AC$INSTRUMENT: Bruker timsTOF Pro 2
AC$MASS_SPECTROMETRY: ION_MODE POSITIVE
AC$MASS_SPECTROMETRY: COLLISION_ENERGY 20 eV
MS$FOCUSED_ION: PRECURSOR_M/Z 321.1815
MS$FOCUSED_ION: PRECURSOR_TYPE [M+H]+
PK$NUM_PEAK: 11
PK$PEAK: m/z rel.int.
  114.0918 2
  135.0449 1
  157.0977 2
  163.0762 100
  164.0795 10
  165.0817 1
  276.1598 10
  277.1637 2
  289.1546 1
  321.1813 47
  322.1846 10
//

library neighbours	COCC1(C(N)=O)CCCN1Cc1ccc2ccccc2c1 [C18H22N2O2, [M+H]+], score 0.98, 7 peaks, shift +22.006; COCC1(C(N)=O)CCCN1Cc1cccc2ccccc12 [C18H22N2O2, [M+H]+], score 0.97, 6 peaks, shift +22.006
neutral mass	320.1736
candidate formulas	C17H24N2O4 (+1.9 ppm), C11H25N6O3P (+5.1 ppm), C12H24F4N2O3 (+6.0 ppm); 26 CHNOPSFCl formulas within 10 ppm
formula	C17H24N2O4
precursor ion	C17H25N2O4+
fragments	276.1598 C16H22NO3+; 163.0762 C10H11O2+
neutral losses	CH3NO (formamide (or NH3 + CO)) to 276.1598
smiles	COCC1(C(N)=O)CCCN1Cc1cccc2c1OCCCO2
